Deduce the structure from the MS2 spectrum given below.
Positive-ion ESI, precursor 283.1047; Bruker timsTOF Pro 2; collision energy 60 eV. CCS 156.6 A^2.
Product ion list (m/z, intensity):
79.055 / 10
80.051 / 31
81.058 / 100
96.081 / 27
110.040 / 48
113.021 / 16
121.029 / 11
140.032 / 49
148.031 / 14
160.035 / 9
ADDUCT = [M+H-NH3]+
NEUTRAL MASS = 299.1245
PRECURSOR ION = C14H14F3N2O+
FRAGMENTS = 110.040 C6H5FN+; 96.081 C6H10N+; 81.058 C5H7N+
FORMULA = C14H16F3N3O
RDBE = 7
GROUPS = amide, primary amine, pyridine, trifluoromethyl
SMILES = NC1CC12CC(NC(=O)Cc1cccc(C(F)(F)F)n1)C2
